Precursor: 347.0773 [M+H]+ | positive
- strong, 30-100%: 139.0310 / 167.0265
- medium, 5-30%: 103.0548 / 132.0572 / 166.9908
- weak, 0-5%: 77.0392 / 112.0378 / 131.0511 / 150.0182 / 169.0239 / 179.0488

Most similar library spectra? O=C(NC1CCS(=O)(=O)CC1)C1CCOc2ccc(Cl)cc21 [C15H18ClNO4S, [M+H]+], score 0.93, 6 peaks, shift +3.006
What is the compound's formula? C15H14ClF3N2O2
Identity: 6-chloro-N-(2-cyanoethyl)-N-(2,2,2-trifluoroethyl)-3,4-dihydro-2H-1-benzopyran-4-carboxamide
2D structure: N#CCCN(CC(F)(F)F)C(=O)C1CCOc2ccc(Cl)cc21
Instrument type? Bruker timsTOF Pro 2
Energy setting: 40 eV
Collision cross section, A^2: 173.1
